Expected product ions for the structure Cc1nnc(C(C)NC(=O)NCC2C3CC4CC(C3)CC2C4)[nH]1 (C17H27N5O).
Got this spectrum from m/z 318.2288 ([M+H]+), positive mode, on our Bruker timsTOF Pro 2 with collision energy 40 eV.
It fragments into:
{"peak_list": [[84.056, 7], [110.072, 100], [127.098, 9], [149.133, 7]]}
CCS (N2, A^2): 186.8
